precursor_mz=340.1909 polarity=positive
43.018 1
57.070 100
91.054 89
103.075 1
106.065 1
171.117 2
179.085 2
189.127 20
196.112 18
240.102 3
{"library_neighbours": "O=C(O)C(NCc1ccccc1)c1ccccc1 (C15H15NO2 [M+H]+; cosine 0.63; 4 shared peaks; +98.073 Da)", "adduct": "[M+H]+", "formula": "C21H25NO3", "groups": "ketone; carbamate; benzene ring", "smiles": "CC(C)(C)C(=O)CC(NC(=O)OCc1ccccc1)c1ccccc1", "name": "benzyl 4,4-dimethyl-3-oxo-1-phenylpentylcarbamate", "instrument": "Orbitrap ID-X", "collision_energy": "20% (normalized)"}
